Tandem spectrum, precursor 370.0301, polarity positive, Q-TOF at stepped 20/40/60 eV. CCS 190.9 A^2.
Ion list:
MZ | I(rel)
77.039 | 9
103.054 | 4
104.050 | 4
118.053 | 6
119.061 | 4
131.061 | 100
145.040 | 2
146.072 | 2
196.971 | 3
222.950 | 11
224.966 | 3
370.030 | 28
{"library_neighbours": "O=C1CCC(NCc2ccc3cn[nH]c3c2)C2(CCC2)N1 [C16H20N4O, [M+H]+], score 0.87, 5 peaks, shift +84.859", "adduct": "[M+H]+", "neutral_mass": "369.0225", "formula": "C16H12BrN5O", "precursor_ion": "C16H13BrN5O+", "fragments": "224.966 C8H6BrN2O+, 222.950 C8H4BrN2O+, 196.971 C7H6BrN2+, 131.061 C8H7N2+, 119.061 C7H7N2+, 118.053 C7H6N2+, 77.039 C6H5+", "diagnostic_ions": "77.039 = phenyl", "smiles": "O=C(NCc1ccc2c[nH]nc2c1)c1c[nH]c2ncc(Br)cc12"}
